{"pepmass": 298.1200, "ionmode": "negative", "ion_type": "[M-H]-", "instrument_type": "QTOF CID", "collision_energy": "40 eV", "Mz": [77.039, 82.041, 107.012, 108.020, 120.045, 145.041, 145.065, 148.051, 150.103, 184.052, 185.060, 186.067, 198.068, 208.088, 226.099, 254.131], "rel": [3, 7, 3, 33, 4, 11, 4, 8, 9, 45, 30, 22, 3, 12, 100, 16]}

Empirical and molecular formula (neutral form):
C16H17N3O3
Structure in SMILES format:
O=C(O)c1cccc(C(=O)Nc2ccnn2CC2CCC2)c1
